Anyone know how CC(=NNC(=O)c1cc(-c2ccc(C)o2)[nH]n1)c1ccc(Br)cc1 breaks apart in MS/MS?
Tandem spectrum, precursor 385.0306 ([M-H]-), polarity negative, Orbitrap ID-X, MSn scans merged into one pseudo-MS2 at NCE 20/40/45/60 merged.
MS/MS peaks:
- dominant [>30%]: 105.046 147.056
- intermediate [5-30%]: 51.024 78.919 93.035 119.062 385.030
- minor [<5%]: 41.003 41.998 63.011 64.019 104.038 106.030
